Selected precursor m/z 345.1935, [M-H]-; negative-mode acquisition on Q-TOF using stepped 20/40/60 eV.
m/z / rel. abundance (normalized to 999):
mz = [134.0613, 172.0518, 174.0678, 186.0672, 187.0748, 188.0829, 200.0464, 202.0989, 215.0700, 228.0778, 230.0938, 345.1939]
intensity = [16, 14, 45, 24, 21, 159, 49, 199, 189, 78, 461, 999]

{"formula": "C18H26N4O3", "smiles": "Cc1nn(C)c2[nH]c(=O)c(CCC(=O)N3CC(C)OC(C)C3)c(C)c12"}
